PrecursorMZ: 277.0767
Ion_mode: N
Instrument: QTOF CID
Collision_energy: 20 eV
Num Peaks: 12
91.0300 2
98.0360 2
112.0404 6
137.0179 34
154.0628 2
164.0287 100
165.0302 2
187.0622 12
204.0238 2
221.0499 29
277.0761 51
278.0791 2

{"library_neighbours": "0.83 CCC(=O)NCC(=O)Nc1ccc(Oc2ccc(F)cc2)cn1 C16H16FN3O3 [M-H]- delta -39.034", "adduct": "[M-H]-", "formula": "C12H14N4O2S", "precursor_ion": "C12H13N4O2S-", "smiles": "CCC(=O)NCC(=O)Nc1nc(-c2ccc[nH]2)cs1"}
